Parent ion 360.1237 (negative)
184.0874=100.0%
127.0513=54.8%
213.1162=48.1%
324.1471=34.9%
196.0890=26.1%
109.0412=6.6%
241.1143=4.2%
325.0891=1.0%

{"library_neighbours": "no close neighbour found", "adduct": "[M+Cl]-", "neutral_mass": "325.1539", "candidate_formulas": "C17H19N5O2 (+1.3 ppm), C13H27NO6S (-5.0 ppm), C13H25ClFN3O3 (-7.8 ppm); 31 CHNOPSFCl formulas within 10 ppm", "formula": "C17H19N5O2", "precursor_ion": "C17H19ClN5O2-", "fragments": "324.1471 C17H18N5O2-, 184.0874 C11H10N3-, 127.0513 C5H7N2O2-, 109.0412 C5H5N2O-", "smiles": "O=C1CCC(C(=O)N2CCCC2c2nc(-c3ccccc3)n[nH]2)N1", "name": "5-[2-(3-phenyl-1H-1,2,4-triazol-5-yl)pyrrolidine-1-carbonyl]pyrrolidin-2-one", "instrument": "Bruker timsTOF Pro 2", "collision_energy": "40 eV", "ccs": "190.3"}
